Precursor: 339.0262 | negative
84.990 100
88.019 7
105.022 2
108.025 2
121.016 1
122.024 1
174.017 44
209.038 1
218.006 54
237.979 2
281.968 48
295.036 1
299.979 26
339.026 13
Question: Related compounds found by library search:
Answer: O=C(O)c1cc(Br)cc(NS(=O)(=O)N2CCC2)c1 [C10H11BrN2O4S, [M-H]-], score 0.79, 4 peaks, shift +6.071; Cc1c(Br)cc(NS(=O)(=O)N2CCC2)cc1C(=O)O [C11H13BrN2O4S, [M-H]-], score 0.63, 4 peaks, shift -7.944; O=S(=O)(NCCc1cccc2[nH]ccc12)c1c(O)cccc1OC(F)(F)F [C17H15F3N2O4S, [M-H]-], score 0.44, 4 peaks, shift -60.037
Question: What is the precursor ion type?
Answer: [M-H]-
Question: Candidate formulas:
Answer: C13H8F3N4O2P (-0.6 ppm), C11H11F3N2O5S (-1.8 ppm), C13H9FN2O8 (-2.4 ppm), C19H7F3O3 (-3.7 ppm), C15H3F3N6O (+4.2 ppm); 68 CHNOPSFCl formulas within 5 ppm
Question: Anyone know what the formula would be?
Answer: C11H11F3N2O5S
Question: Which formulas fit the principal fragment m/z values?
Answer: 88.019 C6H2N-, 84.990 CF3O-
Question: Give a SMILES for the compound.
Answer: O=C(O)c1ccc(OC(F)(F)F)c(NS(=O)(=O)N2CCC2)c1
Question: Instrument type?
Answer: Orbitrap ID-X
Question: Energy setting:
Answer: stepped or merged NCE 20/30/60
